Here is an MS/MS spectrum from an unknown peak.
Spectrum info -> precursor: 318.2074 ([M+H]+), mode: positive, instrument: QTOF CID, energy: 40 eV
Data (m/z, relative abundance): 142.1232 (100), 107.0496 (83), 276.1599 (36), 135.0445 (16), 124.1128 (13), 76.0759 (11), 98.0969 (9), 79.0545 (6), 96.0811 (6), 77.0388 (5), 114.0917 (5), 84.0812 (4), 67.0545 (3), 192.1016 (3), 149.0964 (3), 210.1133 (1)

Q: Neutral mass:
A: 317.1991
Q: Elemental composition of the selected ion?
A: C19H28NO3+
Q: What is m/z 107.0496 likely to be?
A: C7H7O+
Q: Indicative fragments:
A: 77.0388 = phenyl
Q: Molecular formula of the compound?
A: C19H27NO3
Q: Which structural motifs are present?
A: amide, benzene ring
Q: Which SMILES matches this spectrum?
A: O(c1ccccc1CC(=O)N1CCCOC2CCCC21)C(C)C
Q: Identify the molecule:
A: 1-{octahydro-2H-cyclopenta[b][1,4]oxazepin-5-yl}-2-[2-(propan-2-yloxy)phenyl]ethan-1-one
